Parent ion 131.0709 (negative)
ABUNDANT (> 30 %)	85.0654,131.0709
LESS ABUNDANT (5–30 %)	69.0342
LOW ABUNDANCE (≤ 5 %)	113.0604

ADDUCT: [M-H]-
FORMULA: C6H12O3
PRECURSOR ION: C6H11O3-
FRAGMENTS: 113.0604 C6H9O2-; 85.0654 C5H9O-; 69.0342 C4H5O-
RDBE: 1
CLASS: Fatty Acyls / Fatty acids and conjugates
SMILES: CC(C)CC(O)C(=O)O
NAME: (R)-2-Hydroxy-4-methylpentanoic acid
REPORTED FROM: Homo sapiens, Annona muricata
INSTRUMENT: Orbitrap ID-X, MSn scans merged into one pseudo-MS2
COLLISION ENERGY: NCE 20/30/40/60 merged
